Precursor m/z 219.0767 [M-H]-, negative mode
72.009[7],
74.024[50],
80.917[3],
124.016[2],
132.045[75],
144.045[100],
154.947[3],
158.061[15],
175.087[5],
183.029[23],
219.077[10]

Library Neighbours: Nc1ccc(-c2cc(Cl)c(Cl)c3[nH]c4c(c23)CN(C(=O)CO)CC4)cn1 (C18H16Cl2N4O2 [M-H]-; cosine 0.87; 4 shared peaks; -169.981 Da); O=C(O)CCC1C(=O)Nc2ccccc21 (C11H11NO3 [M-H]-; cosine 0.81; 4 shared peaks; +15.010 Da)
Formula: C11H12N2O3
Fragments: 175.087 C10H11N2O-; 158.061 C10H8NO-; 144.045 C9H6NO-; 132.045 C8H6NO-; 74.024 C2H4NO2-; 72.009 C2H2NO2-
Neutral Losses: CO2 (carbon dioxide) to 175.087; C2H5NO2 (glycine) to 144.045
Class: Tryptamines and derivatives
Np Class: Amino acids and Peptides / Small peptides
Name: 5-hydroxy-L-tryptophan
Smiles: NC(Cc1c[nH]c2ccc(O)cc12)C(=O)O
Reported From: Homo sapiens
Instrument: Orbitrap ID-X
Collision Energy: NCE 30
